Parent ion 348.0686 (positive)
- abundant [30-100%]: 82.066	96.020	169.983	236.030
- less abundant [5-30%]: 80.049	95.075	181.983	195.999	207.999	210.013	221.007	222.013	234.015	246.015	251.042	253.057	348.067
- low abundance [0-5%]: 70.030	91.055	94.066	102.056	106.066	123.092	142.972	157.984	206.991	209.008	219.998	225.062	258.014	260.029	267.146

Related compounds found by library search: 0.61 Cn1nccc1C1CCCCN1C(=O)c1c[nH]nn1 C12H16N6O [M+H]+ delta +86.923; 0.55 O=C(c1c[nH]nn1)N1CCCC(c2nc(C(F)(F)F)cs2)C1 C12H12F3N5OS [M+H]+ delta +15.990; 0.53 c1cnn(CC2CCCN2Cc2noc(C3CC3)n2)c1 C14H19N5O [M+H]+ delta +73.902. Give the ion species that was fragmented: [M+H]+. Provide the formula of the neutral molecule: C15H14ClN5OS. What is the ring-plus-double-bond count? 11. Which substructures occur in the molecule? amide; benzene ring; piperidine; thiazole; aryl chloride. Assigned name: 5-chloro-2-[1-(1H-1,2,3-triazole-4-carbonyl)piperidin-4-yl]-1,3-benzothiazole. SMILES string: O=C(c1c[nH]nn1)N1CCC(c2nc3cc(Cl)ccc3s2)CC1. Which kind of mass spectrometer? Bruker timsTOF Pro 2. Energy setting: 40 eV. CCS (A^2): 174.1.
